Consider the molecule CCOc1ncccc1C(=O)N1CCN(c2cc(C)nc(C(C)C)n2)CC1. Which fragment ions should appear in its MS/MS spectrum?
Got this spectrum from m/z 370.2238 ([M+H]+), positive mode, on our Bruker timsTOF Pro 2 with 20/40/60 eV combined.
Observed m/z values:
- 370.2247[100%] [C20H28N5O2+]
- 221.1765[55%] [C12H21N4+]
- 122.0241[30%] [C6H4NO2+]
- 150.0555[28%] [C8H8NO2+]
- 178.1342[10%] [C10H16N3+]
- 191.0819[7%] [C10H11N2O2+]
- 219.1135[7%] [C12H15N2O2+]
- 94.0290[6%] [C5H4NO+]
Collision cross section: 199.1
